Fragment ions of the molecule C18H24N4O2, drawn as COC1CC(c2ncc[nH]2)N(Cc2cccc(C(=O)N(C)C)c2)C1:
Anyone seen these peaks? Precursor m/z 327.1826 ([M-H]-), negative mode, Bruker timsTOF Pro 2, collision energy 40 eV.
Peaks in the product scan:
80.0381(24.7)
93.0456(25.7)
106.0558(5.5)
117.0462(32.5)
118.0404(5.3)
119.0620(100.0)
121.0284(5.1)
131.0459(4.6)
132.0569(18.8)
133.0647(33.8)
145.0535(5.7)
146.0704(5.8)
148.0770(30.6)
213.1026(30.7)
215.1192(29.6)
295.1576(5.4)
Collision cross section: 181.1
